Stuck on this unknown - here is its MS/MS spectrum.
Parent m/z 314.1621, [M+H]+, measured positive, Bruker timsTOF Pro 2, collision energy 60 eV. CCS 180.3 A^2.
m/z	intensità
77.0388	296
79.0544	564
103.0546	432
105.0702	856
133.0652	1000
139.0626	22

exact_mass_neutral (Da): 313.1539
The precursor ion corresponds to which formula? C16H20N5O2+
Assign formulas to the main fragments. 133.0652 C9H9O+; 105.0702 C8H9+; 103.0546 C8H7+; 79.0544 C6H7+; 77.0388 C6H5+
Identify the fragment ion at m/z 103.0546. C8H7+
Precursor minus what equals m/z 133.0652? C7H11N5O
Signature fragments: 77.0388 = phenyl
Formula: C16H19N5O2
Unsaturation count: 10
What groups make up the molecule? amide; lactam; benzene ring
2D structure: CCc1ccc(C(=O)N(C)Cc2nnc3n2CCNC3=O)cc1
